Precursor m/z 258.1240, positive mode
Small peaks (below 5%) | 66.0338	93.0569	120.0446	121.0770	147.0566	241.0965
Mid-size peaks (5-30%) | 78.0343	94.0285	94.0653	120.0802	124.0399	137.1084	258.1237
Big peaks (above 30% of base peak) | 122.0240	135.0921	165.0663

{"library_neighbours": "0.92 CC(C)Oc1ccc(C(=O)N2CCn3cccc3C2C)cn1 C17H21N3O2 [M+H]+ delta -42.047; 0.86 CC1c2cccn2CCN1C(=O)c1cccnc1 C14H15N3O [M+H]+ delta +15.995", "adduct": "[M+H]+", "neutral_mass": "257.1164", "formula": "C14H15N3O2", "smiles": "CC1c2cccn2CCN1C(=O)c1ccc(O)nc1", "instrument": "Bruker timsTOF Pro 2", "collision_energy": "stepped 20/40/60 eV", "ccs": "165.6"}
